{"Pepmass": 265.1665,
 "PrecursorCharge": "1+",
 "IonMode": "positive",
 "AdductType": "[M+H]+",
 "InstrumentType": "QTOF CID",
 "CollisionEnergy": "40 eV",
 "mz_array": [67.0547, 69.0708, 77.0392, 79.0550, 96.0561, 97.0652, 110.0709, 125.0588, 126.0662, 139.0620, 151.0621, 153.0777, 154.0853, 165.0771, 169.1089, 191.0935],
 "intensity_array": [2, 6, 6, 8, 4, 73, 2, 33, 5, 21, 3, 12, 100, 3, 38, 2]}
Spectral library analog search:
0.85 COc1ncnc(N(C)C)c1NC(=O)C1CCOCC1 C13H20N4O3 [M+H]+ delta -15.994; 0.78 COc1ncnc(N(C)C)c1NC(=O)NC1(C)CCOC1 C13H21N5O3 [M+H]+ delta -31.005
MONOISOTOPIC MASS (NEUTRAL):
264.1586
Possible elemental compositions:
C10H21FN4O3 (-2.1 ppm), C13H20N4O2 (+2.3 ppm), C12H25ClN2O2 (-4.7 ppm), C8H21ClN8 (+5.5 ppm); 7 CHNOPSFCl formulas within 10 ppm
Which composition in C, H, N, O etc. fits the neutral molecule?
C13H20N4O2
Propose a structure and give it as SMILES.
COc1ncnc(N(C)C)c1NC(=O)C1CC1(C)C
